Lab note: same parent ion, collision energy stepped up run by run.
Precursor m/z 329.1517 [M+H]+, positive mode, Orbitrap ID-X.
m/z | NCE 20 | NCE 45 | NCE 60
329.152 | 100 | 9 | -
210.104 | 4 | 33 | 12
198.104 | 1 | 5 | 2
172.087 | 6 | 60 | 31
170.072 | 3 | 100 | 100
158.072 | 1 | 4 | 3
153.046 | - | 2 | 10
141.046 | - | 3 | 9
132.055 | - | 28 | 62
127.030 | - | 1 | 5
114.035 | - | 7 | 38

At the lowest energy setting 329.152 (C16H18FN6O+) is the base peak; at the highest, 170.072 (C7H9FN3O+) is.
fragments: 210.104 C10H13FN3O+; 172.087 C10H10N3+; 170.072 C7H9FN3O+; 132.055 C7H6N3+
formula: C16H17FN6O
smiles: Cc1nc(N(C)CC2CN(c3ccc(C#N)cn3)C2)[nH]c(=O)c1F
